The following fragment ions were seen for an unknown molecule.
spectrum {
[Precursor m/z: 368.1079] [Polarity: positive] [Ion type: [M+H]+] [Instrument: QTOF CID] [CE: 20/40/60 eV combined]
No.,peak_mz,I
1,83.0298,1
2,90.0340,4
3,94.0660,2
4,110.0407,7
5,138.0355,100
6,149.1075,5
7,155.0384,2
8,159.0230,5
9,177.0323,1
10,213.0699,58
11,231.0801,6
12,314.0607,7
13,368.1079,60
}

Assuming [M+H]+, subtracting the adduct gives 368.1079 - 1.0073 = 367.1006 Da for the neutral.
113 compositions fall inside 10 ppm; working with C16H18FN3O4S (+1.1 ppm; RDBE 9).
Main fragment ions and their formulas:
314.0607 C12H13FN3O4S+, loss of C4H6
149.1075 C9H13N2+, loss of C7H6FNO4S
138.0355 C7H5FNO+, loss of C9H14N2O3S
110.0407 C6H5FN+, loss of C10H14N2O4S
90.0340 C6H4N+, loss of C10H15FN2O4S
It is 4-[1-(cyclopropylmethyl)-2-ethyl-1H-imidazole-4-sulfonamido]-3-fluorobenzoic acid, C16H18FN3O4S; SMILES string C1CC1Cn1cc(S(=O)(=O)Nc2ccc(C(=O)O)cc2F)nc1CC.
